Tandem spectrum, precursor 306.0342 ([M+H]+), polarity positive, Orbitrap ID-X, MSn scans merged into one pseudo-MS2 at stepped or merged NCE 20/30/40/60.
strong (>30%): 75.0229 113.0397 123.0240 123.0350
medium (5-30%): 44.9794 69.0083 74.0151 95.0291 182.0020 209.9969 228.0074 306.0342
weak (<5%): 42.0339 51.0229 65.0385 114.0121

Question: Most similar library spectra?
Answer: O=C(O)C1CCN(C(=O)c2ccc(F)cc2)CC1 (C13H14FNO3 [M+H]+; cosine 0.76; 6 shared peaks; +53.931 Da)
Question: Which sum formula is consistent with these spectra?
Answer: C13H8FN3O3S
Question: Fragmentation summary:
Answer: 209.9969 C7H4N3O3S+; 95.0291 C6H4F+; 75.0229 C6H3+
Question: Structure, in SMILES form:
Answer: c1(C)nnc2sc(=C(O)c3ccc(F)cc3)c(=O)n2c1=O
